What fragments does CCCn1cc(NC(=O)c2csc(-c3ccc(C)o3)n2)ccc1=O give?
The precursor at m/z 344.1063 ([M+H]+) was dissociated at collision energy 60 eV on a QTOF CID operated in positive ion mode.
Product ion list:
Low abundance (0-5%) at m/z 86.006,98.006,105.045,111.985,125.006,149.017.
Less abundant (5-30%) at m/z 91.029,123.014,136.022,164.017,166.032,192.012.
Abundant (30-100%) at m/z 119.024,120.045,124.022,137.035.
